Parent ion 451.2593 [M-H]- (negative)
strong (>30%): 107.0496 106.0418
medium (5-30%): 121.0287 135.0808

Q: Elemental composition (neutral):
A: C27H36N2O4
Q: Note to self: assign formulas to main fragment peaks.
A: 135.0808 C9H11O-, 121.0287 C7H5O2-, 107.0496 C7H7O-, 106.0418 C7H6O-
Q: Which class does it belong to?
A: Phenylpiperidines
Q: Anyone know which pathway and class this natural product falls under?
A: Terpenoids; Diterpenoids; Abietane diterpenoids
Q: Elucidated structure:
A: CCOc1cc(CC(=O)NC(CC(C)C)c2ccccc2N2CCCCC2)ccc1C(=O)O
Q: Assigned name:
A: Repaglinide
Q: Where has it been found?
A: Salvia regla
Q: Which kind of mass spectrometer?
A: Orbitrap ID-X
Q: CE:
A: NCE 60%
